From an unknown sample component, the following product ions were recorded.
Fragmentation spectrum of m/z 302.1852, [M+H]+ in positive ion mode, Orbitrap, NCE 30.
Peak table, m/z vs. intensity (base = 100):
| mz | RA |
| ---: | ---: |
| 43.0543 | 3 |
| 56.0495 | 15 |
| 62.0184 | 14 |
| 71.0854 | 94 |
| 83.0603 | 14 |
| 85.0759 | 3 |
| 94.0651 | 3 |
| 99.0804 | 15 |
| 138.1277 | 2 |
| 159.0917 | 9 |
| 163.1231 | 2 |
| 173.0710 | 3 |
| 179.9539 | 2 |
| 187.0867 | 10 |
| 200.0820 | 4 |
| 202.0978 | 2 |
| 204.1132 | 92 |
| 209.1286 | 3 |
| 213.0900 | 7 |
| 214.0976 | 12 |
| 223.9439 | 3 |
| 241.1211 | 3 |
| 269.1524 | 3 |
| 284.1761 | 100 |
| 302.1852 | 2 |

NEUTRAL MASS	301.1790
PRECURSOR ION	C17H24N3O2+
NEUTRAL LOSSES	H2O (water) to 284.1761
FORMULA	C17H23N3O2
GROUPS	amide, benzene ring, pyrazole
SMILES	CCCC(C)C(=O)Nc1c(C)n(C)n(-c2ccccc2)c1=O
